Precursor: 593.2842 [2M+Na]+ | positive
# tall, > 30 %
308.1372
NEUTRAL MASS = 285.1477
FORMULA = C16H19N3O2
INSTRUMENT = Bruker timsTOF Pro 2
COLLISION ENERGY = 20/40/60 eV combined
CCS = 248.2
